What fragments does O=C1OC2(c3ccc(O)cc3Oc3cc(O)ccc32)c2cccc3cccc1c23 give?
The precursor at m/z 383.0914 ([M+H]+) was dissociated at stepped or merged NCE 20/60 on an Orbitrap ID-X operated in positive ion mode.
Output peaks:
Big peaks (>30%) at m/z 309.0921, 337.0870, 383.0922.
Mid-size peaks (5-30%) at m/z 155.0491, 281.0969, 308.0846, 321.0922, 339.1027.
Small peaks (<5%) at m/z 145.0650, 292.0899, 293.0972, 324.0793.
